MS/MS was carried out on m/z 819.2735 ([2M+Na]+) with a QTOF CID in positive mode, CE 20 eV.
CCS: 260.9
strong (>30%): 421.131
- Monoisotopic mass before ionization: 398.1413
- So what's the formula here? C20H22N4O3S
- Calculated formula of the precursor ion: C40H44N8NaO6S2+
